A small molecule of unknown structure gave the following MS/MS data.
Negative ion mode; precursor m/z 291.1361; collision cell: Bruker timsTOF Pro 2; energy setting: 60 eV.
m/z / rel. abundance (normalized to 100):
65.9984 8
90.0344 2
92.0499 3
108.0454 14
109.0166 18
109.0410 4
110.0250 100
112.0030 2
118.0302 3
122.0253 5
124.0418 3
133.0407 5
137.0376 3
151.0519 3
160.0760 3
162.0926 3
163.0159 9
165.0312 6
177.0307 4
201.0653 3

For [M-H]- the neutral molecule weighs 291.1361 + 1.0073 = 292.1434.
Note: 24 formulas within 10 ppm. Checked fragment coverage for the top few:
C8H20N8O2S +1.3 ppm, 93%
C15H20N2O4 +3.7 ppm, 96%
C9H21N6O3P +7.2 ppm, 87%
Highest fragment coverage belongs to C15H20N2O4, which deviates by +3.7 ppm and has RDBE 7.
Taking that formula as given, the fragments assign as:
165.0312 C7H5N2O3-, loss of C8H14O
163.0159 C7H3N2O3-, loss of C8H16O
133.0407 C7H5N2O-, loss of C8H14O3
122.0253 C6H4NO2-, loss of C9H15NO2
110.0250 C5H4NO2-, loss of C10H15NO2
109.0410 C5H5N2O-, loss of C10H14O3
109.0166 C5H3NO2-, loss of C10H16NO2
108.0454 C6H6NO-, loss of C9H13NO3
65.9984 C3NO-, loss of C12H19NO3
Structure: n1c(O)cc(O)cc1C(=O)N1CCOC2(CCCCC2)C1 (C15H20N2O4).
